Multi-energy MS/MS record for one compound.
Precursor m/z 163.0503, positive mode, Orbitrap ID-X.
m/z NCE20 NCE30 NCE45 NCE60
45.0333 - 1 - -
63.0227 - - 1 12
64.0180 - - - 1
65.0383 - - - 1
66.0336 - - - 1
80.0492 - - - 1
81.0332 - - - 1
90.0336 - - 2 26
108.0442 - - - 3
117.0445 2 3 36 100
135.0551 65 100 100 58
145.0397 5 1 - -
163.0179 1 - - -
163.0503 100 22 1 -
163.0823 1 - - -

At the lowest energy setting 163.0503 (C8H7N2O2+) is the base peak; at the highest, 117.0445 (C7H5N2+) is.
1. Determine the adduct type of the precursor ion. [M+H]+
2. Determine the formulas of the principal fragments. 135.0551 C7H7N2O+; 117.0445 C7H5N2+
3. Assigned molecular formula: C8H6N2O2
4. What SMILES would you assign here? O=C(O)c1ccc2[nH]ccc2n1
